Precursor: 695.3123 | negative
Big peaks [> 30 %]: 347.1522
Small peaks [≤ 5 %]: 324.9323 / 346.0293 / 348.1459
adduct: [2M-H]-
formula: C17H21FN4O3
instrument: Bruker timsTOF Pro 2
collision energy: 20 eV
ccs: 262.1
